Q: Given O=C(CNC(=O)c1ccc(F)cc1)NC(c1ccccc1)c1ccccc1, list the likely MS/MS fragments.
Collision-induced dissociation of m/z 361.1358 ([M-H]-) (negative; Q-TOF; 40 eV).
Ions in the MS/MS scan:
mz,intensity,formula
95.0304,100,C6H4F-
102.0353,67,C7H4N-
167.0862,62,C13H11-
152.0518,45,C8H7FNO-
178.0307,30,C9H5FNO2-
138.0355,30,C7H5FNO-
134.0407,28,C8H5FN-
150.0357,25,C8H5FNO-
194.0491,19,
361.1375,16,C22H18FN2O2-
265.0989,15,C16H13N2O2-
208.0764,14,C14H10NO-
98.0120,11,C3H2N2O2-
176.0389,9,C9H5FN2O-
192.0804,7,C14H10N-
114.0344,5,C8H4N-
77.0394,4,C6H5-
165.0714,3,C13H9-
104.0505,3,C7H6N-
237.1027,3,C15H13N2O-
Collision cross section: 189.9
